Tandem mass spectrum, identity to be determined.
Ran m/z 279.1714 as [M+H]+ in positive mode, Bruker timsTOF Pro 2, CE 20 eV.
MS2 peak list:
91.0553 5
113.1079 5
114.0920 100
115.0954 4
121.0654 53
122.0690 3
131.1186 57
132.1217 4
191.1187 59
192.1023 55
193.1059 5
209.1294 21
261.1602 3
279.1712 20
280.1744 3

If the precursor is [M+H]+, then M = 279.1714 - 1.0073 = 278.1641 Da.
Neutral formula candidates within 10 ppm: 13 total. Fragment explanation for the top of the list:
C15H22N2O3 +3.9 ppm, 95%
C10H23ClN6O +7.0 ppm, 80%
C9H23N6O2P +7.6 ppm, 81%
C10H20F2N6O -9.1 ppm, 59%
C8H19FN8O2 +9.4 ppm, 80%
We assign C15H22N2O3, which fits the MS/MS peaks best (+3.9 ppm; RDBE = 6).
Interpreting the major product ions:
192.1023 C11H14NO2+, loss of C4H9NO
191.1187 C11H15N2O+, loss of C4H8O2
131.1186 C6H15N2O+, loss of C9H8O2
121.0654 C8H9O+, loss of C7H14N2O2
114.0920 C6H12NO+, loss of C9H11NO2
Substructures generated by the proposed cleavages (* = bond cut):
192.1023 *CCNC(=O)Cc1ccccc1OC
131.1186 *NCCNC(=O)C(C)C
121.0654 *Cc1ccccc1OC
114.0920 *CCNC(=O)C(C)C
What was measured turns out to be COc1ccccc1CC(=O)NCCNC(=O)C(C)C, i.e. C15H22N2O3.
